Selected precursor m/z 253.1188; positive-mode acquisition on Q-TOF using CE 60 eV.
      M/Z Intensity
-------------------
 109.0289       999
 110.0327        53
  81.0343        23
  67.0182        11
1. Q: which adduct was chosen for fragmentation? [M+H]+
2. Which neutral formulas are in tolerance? C12H22ClFS (+0.2 ppm), C12H16N2O4 (+2.0 ppm), C9H17FN2O5 (-2.5 ppm), C10H21O5P (-4.5 ppm), C12H19ClF2O (+9.0 ppm); 15 CHNOPSFCl formulas within 10 ppm
3. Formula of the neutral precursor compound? C12H16N2O4
4. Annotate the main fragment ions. 109.0289 C6H5O2+
5. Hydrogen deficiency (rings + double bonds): 6
6. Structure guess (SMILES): Cc1occc1C(=O)N1CCCC(O)(C(N)=O)C1
